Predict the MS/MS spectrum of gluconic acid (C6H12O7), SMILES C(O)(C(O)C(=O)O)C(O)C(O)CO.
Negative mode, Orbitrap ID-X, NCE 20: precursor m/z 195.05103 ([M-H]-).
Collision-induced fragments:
+++ (over 30%): 75.00828 [C2H3O3-]	129.01886 [C5H5O4-]	195.05025 [C6H11O7-]
++ (5 to 30%): 59.01342 [C2H3O2-]	85.02911 [C4H5O2-]	87.00832 [C3H3O3-]	99.00835 [C4H3O3-]	177.03995 [C6H9O6-]
